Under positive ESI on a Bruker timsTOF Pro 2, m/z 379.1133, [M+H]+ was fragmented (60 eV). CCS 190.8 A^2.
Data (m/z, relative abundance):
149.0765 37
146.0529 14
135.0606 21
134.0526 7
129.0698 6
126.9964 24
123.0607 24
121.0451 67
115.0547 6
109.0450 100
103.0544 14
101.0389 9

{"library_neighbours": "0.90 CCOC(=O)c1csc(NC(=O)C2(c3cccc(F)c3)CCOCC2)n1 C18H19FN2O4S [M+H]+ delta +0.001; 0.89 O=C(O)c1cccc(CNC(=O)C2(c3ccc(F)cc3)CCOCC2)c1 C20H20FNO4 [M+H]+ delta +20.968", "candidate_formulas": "C10H19Cl2F3N8 (-0.4 ppm), C18H19FN2O4S (+2.8 ppm), C11H14ClF3N10 (+4.4 ppm); 151 CHNOPSFCl formulas within 10 ppm", "formula": "C18H19FN2O4S", "fragments": "149.0765 C10H10F+; 121.0451 C8H6F+; 109.0450 C7H6F+", "smiles": "CCOC(=O)c1csc(NC(=O)C2(c3ccc(F)cc3)CCOCC2)n1"}
